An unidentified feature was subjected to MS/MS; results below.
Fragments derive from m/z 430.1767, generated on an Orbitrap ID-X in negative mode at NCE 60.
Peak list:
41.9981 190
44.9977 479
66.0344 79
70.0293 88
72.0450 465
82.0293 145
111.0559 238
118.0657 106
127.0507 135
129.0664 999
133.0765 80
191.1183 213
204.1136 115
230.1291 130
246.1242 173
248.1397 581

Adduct [M+HCOO]- -> M = 430.1767 - 44.9982 = 385.1785 Da
Accurate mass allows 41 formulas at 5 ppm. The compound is C21H24FN3O3 (-4.3 ppm, 11 rings plus double bonds).
Key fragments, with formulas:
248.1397 C13H18N3O2-, loss of C9H7FO3
246.1242 C13H16N3O2-, loss of C9H9FO3
191.1183 C11H15N2O-, loss of C11H10FNO4
129.0664 C5H9N2O2-, loss of C17H16FNO3
111.0559 C5H7N2O-, loss of C17H18FNO4
72.0450 C3H6NO-, loss of C19H19FN2O4
41.9981 CNO-, loss of C21H25FN2O4; cyanate
Fragments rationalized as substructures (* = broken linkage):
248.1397 *N1CC(O)CC1C(=O)NCc1ccncc1CC
246.1242 *N1CC(O)CC1C(=O)NCc1ccncc1CC
191.1183 *CC(*)C(=O)NCc1ccncc1CC
129.0664 *NC(=O)C1CC(O)CN1*
Annotation: CCc1cnccc1CNC(=O)C1CC(O)CN1C(=O)Cc1ccccc1F, C21H24FN3O3
